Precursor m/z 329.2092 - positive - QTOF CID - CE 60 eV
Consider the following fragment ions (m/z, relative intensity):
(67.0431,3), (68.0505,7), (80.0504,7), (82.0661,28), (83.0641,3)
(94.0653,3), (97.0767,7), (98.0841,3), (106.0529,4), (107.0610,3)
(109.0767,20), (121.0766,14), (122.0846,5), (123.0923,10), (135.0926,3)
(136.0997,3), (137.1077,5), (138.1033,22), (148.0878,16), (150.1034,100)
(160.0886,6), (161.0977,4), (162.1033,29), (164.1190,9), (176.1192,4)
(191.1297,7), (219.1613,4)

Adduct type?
[M+H]+
Molecule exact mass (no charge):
328.2012
From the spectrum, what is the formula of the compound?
C17H24N6O
Determine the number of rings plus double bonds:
9
Substructure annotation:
tertiary amine; piperazine; pyrimidine
Q: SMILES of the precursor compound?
c1(C)nc(C)nc(N2CCN(C)C(c3nc(C4CC4)no3)C2)c1C
